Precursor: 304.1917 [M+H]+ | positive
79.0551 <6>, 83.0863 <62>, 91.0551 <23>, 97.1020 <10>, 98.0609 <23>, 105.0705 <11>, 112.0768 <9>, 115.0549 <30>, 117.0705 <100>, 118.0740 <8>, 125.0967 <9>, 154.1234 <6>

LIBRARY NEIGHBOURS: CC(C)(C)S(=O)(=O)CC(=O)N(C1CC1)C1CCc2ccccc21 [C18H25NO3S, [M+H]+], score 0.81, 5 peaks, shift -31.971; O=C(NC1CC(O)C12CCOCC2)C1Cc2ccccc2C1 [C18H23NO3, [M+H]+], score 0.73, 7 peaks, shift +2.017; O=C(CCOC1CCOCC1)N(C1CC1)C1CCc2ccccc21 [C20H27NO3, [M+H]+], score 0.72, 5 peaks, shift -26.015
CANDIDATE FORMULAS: C11H25N7OS (+1.0 ppm), C18H25NO3 (+3.2 ppm), C16H27F2NS (+3.9 ppm), C13H25F4NO2 (+7.5 ppm), C11H22FN7O2 (+8.3 ppm); 12 CHNOPSFCl formulas within 10 ppm
FORMULA: C18H25NO3
FRAGMENTS: 117.0705 C9H9+, 115.0549 C9H7+, 83.0863 C6H11+
SMILES: CC(C)CC(C)(CC(=O)O)C(=O)N1CCC1c1ccccc1
INSTRUMENT: Bruker timsTOF Pro 2
COLLISION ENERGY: 40 eV
